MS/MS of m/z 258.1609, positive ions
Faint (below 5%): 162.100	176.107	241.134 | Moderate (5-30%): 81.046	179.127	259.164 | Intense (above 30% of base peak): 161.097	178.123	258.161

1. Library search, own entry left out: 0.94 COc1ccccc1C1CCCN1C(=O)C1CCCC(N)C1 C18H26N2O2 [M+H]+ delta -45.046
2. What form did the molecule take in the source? [M+H]+
3. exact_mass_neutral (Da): 257.1528
4. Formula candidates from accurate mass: C12H20FN3O2 (-1.3 ppm), C15H19N3O (+3.2 ppm), C13H24NO2P (-3.3 ppm), C14H24ClNO (-4.0 ppm); 9 CHNOPSFCl formulas within 10 ppm
5. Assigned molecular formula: C15H19N3O
6. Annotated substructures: methoxy; tertiary amine; benzene ring; pyrrolidine; imidazole
7. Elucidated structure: COc1cccc(C2CCCN2Cc2c[nH]cn2)c1
8. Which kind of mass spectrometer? Bruker timsTOF Pro 2
9. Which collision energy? 20 eV
10. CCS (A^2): 161.9
